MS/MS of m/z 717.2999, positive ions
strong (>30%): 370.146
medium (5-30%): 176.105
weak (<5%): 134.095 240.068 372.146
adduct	[2M+Na]+
formula	C19H25NO3S
precursor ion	C38H50N2NaO6S2+
fragments	370.146 C19H25NNaO3S+, 176.105 C9H15NNaO+
smiles	O=C(CS(=O)(=O)C1CCCc2ccccc21)NC(C1CC1)C1CC1
instrument	Bruker timsTOF Pro 2
collision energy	20 eV
ccs	268.7
